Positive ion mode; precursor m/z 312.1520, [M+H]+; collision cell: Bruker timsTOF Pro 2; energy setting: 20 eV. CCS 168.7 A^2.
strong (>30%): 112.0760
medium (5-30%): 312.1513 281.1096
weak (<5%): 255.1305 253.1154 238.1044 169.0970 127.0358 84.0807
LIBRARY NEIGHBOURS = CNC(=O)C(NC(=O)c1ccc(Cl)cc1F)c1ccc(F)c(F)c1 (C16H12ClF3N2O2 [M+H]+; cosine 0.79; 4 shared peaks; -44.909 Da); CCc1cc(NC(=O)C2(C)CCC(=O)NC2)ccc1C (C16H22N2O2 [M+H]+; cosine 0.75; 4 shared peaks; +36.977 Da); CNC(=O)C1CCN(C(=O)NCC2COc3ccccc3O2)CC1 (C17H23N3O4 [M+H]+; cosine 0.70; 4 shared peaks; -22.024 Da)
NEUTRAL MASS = 311.1445
FORMULA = C15H19F2N3O2
SMILES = CNC(=O)N1CCC(C(=O)NCc2ccc(F)cc2F)CC1
